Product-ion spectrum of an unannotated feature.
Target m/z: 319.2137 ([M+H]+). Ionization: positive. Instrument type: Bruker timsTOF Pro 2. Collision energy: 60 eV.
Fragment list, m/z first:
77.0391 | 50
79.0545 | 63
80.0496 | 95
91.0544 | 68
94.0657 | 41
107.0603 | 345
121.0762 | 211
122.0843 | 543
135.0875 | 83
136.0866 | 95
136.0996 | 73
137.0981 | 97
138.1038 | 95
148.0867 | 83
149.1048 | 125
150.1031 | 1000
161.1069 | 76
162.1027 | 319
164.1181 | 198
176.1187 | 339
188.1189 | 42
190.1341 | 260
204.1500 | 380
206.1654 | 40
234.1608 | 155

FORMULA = C17H26N4O2
NAME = (2R,3S)-2-[1-(6-ethyl-2-methylpyrimidin-4-yl)piperidin-4-yl]oxolane-3-carboxamide
SMILES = CCc1cc(N2CCC(C3OCCC3C(N)=O)CC2)nc(C)n1
